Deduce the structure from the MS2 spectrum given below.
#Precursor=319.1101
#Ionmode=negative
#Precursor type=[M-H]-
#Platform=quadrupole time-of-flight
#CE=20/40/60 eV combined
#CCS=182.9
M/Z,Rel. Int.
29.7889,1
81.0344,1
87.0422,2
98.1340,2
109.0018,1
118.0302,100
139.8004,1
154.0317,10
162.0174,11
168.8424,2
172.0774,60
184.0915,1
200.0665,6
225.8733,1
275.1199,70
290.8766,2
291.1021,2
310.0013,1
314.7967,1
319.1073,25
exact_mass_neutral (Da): 320.1172
Fragment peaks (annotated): 275.1199 C15H16FN2O2-, 162.0174 C8H4NO3-, 118.0302 C7H4NO-
Molecular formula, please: C16H17FN2O4
Compute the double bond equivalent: 9
Propose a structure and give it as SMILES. CCc1noc(CC)c1CC(=O)Nc1cc(C(=O)O)ccc1F
